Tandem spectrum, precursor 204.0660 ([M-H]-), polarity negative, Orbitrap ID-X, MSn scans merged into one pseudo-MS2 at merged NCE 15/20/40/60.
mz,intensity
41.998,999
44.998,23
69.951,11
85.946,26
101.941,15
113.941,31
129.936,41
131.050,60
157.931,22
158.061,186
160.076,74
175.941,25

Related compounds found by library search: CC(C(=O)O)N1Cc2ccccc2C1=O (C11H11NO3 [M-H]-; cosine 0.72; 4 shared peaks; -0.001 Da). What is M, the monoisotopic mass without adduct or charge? 205.0739. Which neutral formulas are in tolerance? C9H13F2NS (-2.0 ppm), C5H12N5O2P (+2.0 ppm), C11H11NO3 (-3.0 ppm), C6H11F4NO2 (+3.3 ppm); 5 CHNOPSFCl formulas within 5 ppm. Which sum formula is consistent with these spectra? C11H11NO3. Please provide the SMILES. O=C1CC(C(=O)O)(c2ccccc2)CN1.
